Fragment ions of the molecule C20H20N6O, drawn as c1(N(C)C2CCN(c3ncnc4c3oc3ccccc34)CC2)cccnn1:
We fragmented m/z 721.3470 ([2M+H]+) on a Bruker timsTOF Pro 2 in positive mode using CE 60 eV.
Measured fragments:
- big peaks, > 30 %: 198.0691, 252.1141 [C15H14N3O+]
- mid-size peaks, 5–30 %: 110.0708 [C5H8N3+], 361.1794 [C20H21N6O+]
- small peaks, ≤ 5 %: 251.0956
